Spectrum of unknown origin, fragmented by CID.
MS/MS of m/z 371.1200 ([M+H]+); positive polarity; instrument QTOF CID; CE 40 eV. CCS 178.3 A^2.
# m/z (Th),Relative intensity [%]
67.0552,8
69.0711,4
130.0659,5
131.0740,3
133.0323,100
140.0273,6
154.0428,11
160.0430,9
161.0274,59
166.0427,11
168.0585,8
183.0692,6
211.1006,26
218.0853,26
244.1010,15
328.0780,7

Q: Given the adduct [M+H]+, what is the neutral mass? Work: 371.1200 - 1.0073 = 370.1127 Da.
Accurate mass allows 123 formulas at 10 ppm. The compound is C17H23ClN2O3S (+2.5 ppm, 7 rings plus double bonds).
Taking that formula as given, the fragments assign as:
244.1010 C11H18NO3S+, loss of C6H6ClN
218.0853 C9H16NO3S+, loss of C8H8ClN
211.1006 C11H16ClN2+, loss of C6H8O3S
161.0274 C6H9O3S+, loss of C11H15ClN2
133.0323 C5H9O2S+, loss of C12H15ClN2O
Note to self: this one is O=C(C1CCS(=O)(=O)CC1)N1CCCN(c2ccccc2Cl)CC1, C17H23ClN2O3S.
